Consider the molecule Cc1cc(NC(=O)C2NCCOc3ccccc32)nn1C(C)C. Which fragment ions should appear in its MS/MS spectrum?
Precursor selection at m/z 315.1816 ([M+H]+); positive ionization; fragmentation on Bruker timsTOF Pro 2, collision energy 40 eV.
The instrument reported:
98.072 9
108.057 8
126.067 6
131.050 3
140.119 9
148.076 100
